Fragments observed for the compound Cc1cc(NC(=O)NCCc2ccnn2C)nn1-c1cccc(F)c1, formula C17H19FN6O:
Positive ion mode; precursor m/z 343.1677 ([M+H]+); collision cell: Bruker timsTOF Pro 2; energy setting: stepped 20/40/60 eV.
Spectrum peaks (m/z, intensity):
    [192.094, 1000] <C10H11FN3+>
    [109.077, 916]
    [218.073, 813] <C11H9FN3O+>
    [343.169, 621] <C17H20FN6O+>
    [126.104, 269] <C6H12N3+>
    [148.057, 176]
    [152.081, 134] <C7H10N3O+>
    [235.099, 134] <C11H12FN4O+>
    [135.049, 121]
    [97.077, 109] <C5H9N2+>
    [149.055, 87]
    [150.067, 83] <C7H8N3O+>
    [151.068, 79]
    [175.067, 64] <C10H8FN2+>
    [136.056, 53]
    [82.065, 38]
